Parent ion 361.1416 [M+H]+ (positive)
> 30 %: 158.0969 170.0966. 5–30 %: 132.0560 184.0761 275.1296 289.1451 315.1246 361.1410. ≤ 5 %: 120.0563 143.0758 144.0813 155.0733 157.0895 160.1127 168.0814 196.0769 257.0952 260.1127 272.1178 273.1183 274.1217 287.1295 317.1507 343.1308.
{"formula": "C19H16N6O2", "precursor_ion": "C19H17N6O2+", "fragments": "317.1507 C18H17N6+; 275.1296 C17H15N4+; 132.0560 C7H6N3+", "smiles": "Cc1c(C(=O)O)nnn1-c1cccc2c1CCN(c1ncccc1C#N)C2", "instrument": "Bruker timsTOF Pro 2", "collision_energy": "20 eV", "ccs": "188.3"}
